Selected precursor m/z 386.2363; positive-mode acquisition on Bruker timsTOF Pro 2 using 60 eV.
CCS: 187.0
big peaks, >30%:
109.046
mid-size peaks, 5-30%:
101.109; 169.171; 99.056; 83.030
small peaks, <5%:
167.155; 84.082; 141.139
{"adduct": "[M+H]+", "formula": "C21H28FN5O", "smiles": "O=C(Nc1ccnn1Cc1ccc(F)cc1)N1CCCN(C2CCCC2)CC1"}
